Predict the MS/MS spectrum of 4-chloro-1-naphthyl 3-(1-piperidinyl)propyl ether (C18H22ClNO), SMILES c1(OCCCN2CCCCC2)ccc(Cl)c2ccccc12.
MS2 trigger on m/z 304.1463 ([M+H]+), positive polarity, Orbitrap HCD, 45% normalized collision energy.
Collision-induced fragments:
98.0960:100 84.0804:15 126.1274:11 304.1468:6 191.0253:5 184.0877:5
